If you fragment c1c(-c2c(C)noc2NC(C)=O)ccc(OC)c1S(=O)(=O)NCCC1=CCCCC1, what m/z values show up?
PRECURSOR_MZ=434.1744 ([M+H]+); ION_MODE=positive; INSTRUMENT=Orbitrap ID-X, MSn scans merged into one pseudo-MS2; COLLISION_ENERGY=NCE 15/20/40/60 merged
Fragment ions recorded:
ABUNDANT (>30%):
326.0804 162.0549 267.0434 67.0539 132.0806 327.0644 158.0600 285.0542 216.0326 338.0803 375.1369 434.1739 392.1636 270.0429 186.0550 130.0650 268.0275 145.0284 109.1009 279.0434
